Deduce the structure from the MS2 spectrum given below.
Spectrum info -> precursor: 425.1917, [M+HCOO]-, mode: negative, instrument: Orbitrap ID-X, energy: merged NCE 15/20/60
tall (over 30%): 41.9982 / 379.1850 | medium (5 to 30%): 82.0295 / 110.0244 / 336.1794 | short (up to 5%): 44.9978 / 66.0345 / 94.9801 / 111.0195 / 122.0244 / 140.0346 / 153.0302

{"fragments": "379.1850 C19H27N2O6-; 336.1794 C18H26NO5-; 41.9982 CNO-", "diagnostic_ions": "41.9982 = cyanate", "formula": "C19H28N2O6", "class": "Pyrimidine nucleosides", "smiles": "CC(C)=CCCC(C)=CCOCC1OC(n2ccc(=O)[nH]c2=O)C(O)C1O", "name": "Simamycin"}
